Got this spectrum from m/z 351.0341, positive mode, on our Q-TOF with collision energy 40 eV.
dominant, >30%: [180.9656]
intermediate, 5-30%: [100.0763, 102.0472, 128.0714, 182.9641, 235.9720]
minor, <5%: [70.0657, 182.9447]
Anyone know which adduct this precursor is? [M+H]+. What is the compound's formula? C15H15BrN2O3. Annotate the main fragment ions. 235.9720 C10H7BrNO+; 128.0714 C6H10NO2+; 100.0763 C5H10NO+. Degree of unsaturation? 9. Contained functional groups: carboxylic acid, tertiary amine, benzene ring, pyrrolidine, aryl bromide. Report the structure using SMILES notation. O=C(O)C1CCCN1Cc1ncc(-c2ccccc2Br)o1.
